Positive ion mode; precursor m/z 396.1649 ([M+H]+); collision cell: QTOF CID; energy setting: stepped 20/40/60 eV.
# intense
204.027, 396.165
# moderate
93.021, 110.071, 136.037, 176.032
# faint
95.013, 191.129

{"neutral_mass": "395.1569", "formula": "C18H20F3N5O2", "fragments": "204.027 C8H5F3NO2+, 176.032 C7H5F3NO+, 110.071 C5H8N3+", "groups": "amide, pyridine, piperidine, trifluoromethyl", "smiles": "O=C(c1ccc(OCC(F)(F)F)nc1)N1CCC(c2nnc3n2CCC3)CC1"}
